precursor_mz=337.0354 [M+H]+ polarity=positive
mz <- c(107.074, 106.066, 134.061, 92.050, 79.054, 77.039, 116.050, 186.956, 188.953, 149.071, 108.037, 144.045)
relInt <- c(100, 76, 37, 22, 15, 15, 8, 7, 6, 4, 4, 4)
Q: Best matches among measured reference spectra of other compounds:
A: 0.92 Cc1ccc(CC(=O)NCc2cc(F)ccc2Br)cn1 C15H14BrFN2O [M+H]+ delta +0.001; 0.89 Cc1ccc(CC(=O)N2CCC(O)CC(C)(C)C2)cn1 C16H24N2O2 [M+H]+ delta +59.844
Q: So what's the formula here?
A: C15H14BrFN2O
Q: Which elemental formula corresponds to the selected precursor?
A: C15H15BrFN2O+
Q: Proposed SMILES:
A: Fc1cc(Br)ccc1CNC(=O)Cc1ccc(C)nc1
Q: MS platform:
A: Bruker timsTOF Pro 2
Q: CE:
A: 60 eV
Q: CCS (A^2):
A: 175.1
